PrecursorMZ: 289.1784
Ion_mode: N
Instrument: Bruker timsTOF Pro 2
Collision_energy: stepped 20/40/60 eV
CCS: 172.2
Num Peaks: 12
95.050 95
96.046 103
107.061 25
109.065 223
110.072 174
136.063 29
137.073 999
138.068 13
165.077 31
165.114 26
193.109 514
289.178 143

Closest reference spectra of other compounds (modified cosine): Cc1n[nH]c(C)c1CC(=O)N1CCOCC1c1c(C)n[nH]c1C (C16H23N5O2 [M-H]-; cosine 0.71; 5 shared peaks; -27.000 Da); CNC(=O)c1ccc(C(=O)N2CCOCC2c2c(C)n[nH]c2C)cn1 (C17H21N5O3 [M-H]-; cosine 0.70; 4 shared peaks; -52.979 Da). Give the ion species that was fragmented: [M-H]-. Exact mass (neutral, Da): 290.1855. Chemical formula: C14H22N6O. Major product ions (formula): 193.109 C9H13N4O-, 165.077 C7H9N4O-, 137.073 C7H9N2O-, 110.072 C5H8N3-, 96.046 C5H6NO-. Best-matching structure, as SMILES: CCc1nc(CN2CCOCC2c2c(C)n[nH]c2C)n[nH]1. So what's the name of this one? 3-(3,5-dimethyl-1H-pyrazol-4-yl)-4-[(5-ethyl-1H-1,2,4-triazol-3-yl)methyl]morpholine.
